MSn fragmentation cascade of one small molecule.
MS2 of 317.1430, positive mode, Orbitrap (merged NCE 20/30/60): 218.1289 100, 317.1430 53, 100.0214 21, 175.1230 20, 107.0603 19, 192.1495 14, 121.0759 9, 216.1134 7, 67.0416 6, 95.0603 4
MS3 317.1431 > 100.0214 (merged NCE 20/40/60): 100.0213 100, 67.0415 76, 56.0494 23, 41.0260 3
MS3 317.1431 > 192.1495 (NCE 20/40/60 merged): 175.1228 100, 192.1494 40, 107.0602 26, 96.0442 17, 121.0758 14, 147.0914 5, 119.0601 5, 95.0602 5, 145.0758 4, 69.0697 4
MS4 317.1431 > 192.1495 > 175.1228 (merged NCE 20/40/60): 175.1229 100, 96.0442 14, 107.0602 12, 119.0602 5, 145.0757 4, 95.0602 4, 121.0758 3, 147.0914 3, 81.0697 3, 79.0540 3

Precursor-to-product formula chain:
C16H21N4OS+ -(C12H15N3O)-> C4H6NS+
C16H21N4OS+ -(C5H3NOS)-> C11H18N3+ -(H3N)-> C11H15N2+
Precursor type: [M+H]+. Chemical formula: C16H20N4OS. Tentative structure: O=C(NCC1CCN(c2ccccn2)CC1)Nc1cccs1.
